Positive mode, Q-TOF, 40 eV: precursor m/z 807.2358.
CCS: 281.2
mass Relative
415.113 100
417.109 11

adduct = [2M+Na]+
neutral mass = 392.1228
formula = C19H24N2O3S2
